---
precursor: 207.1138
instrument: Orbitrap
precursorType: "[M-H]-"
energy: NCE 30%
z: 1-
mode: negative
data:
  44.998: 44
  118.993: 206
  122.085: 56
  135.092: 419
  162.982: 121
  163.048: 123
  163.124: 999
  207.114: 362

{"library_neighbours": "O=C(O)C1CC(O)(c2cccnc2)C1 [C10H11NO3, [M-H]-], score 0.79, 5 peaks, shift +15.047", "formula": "C11H16N2O2", "precursor_ion": "C11H15N2O2-", "smiles": "CC(C)c1nc2c([nH]1)CC(C(=O)O)CC2"}
